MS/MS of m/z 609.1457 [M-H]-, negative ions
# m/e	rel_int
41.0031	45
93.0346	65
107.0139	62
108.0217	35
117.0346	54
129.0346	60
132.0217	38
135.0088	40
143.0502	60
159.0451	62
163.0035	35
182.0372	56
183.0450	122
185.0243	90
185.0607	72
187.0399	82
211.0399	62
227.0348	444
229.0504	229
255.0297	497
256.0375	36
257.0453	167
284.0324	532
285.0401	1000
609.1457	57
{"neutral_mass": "610.1534", "candidate_formulas": "C27H30O16 (-0.7 ppm), C18H35ClF4N4O8S2 (+1.4 ppm), C28H29ClF6O6 (-4.4 ppm); 506 CHNOPSFCl formulas within 5 ppm", "formula": "C27H30O16", "precursor_ion": "C27H29O16-", "fragments": "285.0401 C15H9O6-; 284.0324 C15H8O6-; 257.0453 C14H9O5-; 255.0297 C14H7O5-; 93.0346 C6H5O-", "class": "Phenylpropanoids and polyketides > Flavonoids", "np_class": "Shikimates and Phenylpropanoids / Flavonoids", "smiles": "c1cc(-c2oc3cc(O)cc(O)c3c(=O)c2OC2OC(COC3OC(CO)C(O)C(O)C3O)C(O)C(O)C2O)ccc1O", "name": "Kaempferol 3-O-gentiobioside", "reported_from": "Senna alata, Tribulus terrestris, Meconopsis horridula, Meconopsis grandis, among others", "instrument": "Orbitrap ID-X, MSn scans merged into one pseudo-MS2", "collision_energy": "stepped or merged NCE 20/40/45/60"}
